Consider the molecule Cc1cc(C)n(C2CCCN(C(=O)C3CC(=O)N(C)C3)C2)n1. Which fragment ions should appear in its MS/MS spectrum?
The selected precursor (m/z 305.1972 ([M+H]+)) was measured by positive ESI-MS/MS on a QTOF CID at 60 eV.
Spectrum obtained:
82.0655 , 0.03 / 84.0814 , 1.00 / 97.0767 , 0.05 / 98.0604 , 0.11 / 110.0604 , 0.04 /
138.0919 , 0.22 / 166.0864 , 0.03
Ion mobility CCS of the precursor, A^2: 168.5
